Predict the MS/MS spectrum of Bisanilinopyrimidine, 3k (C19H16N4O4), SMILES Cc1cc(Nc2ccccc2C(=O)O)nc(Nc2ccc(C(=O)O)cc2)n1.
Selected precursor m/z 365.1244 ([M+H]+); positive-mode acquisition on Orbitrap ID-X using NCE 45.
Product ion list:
+++ (> 30 %): [186.0546 306.0872 329.1030 347.1136]
++ (5–30 %): [144.0441 145.0393 162.0661 163.0498 185.0706 264.0763 288.0765 301.0717]
+ (≤ 5 %): [146.0232 162.0541 262.0968 303.1239]
